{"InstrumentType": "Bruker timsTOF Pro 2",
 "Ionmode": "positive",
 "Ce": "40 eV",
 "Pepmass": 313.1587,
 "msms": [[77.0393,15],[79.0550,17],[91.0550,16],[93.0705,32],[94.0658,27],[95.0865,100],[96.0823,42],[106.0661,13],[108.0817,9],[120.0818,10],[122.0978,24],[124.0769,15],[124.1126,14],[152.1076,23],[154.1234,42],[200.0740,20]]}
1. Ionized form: [M+H]+
2. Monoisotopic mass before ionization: 312.1508
3. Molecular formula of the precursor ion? C15H25N2O3S+
4. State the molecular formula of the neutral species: C15H24N2O3S
5. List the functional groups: nitrile; sulfonamide; pyrrolidine
6. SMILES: CC(C)(CC#N)CS(=O)(=O)N1CC2(CCC2)C2COCC21
7. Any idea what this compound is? 4-({hexahydrospiro[cyclobutane-1,3'-furo[3,4-b]pyrrol]-1'-yl}sulfonyl)-3,3-dimethylbutanenitrile
